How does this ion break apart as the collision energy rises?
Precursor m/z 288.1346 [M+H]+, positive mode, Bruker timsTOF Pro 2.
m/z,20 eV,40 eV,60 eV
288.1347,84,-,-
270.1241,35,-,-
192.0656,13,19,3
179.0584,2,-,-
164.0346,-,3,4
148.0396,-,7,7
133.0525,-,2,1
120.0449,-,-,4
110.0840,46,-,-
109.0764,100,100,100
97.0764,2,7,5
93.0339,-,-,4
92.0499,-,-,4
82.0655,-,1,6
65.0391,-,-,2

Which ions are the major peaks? 270.1241 C15H16N3O2+; 192.0656 C10H10NO3+; 110.0840 C6H10N2+; 109.0764 C6H9N2+
Formula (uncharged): C15H17N3O3
Structure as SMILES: Cc1cc(CN2CCOc3c(C(=O)O)cccc32)n(C)n1
Name: 4-[(1,3-dimethyl-1H-pyrazol-5-yl)methyl]-3,4-dihydro-2H-1,4-benzoxazine-8-carboxylic acid
